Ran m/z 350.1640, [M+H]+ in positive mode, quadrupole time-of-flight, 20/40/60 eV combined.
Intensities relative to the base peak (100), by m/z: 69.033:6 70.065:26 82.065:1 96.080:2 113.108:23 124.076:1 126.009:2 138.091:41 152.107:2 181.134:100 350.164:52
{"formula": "C18H24ClN3O2", "smiles": "O=C(CCN1CCC(NC(=O)C2CC2)CC1)Nc1ccc(Cl)cc1"}
